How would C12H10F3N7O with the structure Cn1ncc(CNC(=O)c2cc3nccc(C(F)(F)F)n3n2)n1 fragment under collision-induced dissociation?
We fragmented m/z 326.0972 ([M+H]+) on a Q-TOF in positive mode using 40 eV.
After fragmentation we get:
96.056; 100%
110.035; 8% C4H4N3O+
214.023; 25% C8H3F3N3O+
281.076; 4%
309.072; 5% C12H8F3N6O+
